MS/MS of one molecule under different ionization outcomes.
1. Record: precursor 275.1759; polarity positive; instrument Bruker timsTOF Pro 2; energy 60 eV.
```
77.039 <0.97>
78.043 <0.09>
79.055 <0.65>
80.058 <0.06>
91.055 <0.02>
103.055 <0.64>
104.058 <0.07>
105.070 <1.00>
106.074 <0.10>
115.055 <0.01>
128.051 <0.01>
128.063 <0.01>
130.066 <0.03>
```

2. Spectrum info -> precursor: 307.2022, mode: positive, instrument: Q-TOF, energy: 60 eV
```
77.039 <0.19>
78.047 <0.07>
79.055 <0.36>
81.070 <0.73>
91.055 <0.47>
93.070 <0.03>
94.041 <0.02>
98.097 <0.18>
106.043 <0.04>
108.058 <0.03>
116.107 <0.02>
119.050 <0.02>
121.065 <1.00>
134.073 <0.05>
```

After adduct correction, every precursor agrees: 306.1948 from 275.1759 as [M+H-CH3OH]+, 306.1949 from 307.2022 as [M+H]+.
- Proposed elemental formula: C17H26N2O3
- Product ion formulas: from the [M+H-CH3OH]+ precursor, 105.070 C8H9+; 103.055 C8H7+; 79.055 C6H7+; 77.039 C6H5+
- Putative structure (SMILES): COc1cccc(CC(C)NC(=O)NCC2CCCC2O)c1
